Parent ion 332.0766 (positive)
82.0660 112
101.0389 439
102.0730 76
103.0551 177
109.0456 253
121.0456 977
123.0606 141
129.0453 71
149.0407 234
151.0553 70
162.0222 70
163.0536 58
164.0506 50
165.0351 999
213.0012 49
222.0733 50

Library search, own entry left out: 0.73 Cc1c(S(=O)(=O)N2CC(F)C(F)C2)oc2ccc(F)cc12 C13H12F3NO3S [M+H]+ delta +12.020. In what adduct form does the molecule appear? [M+H]+. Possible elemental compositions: C14H15F2NO4S (+1.0 ppm), C11H14ClN5O5 (+3.0 ppm), C14H19Cl2N3S (+5.0 ppm); 75 CHNOPSFCl formulas within 10 ppm. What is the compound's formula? C14H15F2NO4S. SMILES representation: Cc1c(S(=O)(=O)N2CC(F)CC2CO)oc2ccc(F)cc12. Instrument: Bruker timsTOF Pro 2. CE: 40 eV. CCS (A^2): 167.3.
